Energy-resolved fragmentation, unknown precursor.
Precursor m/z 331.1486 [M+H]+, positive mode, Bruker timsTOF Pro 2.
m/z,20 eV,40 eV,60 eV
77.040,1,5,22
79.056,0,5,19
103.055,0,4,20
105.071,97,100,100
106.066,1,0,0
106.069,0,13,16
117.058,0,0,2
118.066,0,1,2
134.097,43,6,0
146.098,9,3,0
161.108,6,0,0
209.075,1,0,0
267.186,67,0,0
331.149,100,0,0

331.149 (C18H23N2O2S+) rules the low-energy spectrum, and 105.071 (C8H9+) rules the high-energy one.
Q: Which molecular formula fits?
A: C18H22N2O2S
Q: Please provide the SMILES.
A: Cc1ccccc1CS(=O)(=O)NCC1(c2ccccn2)CCC1
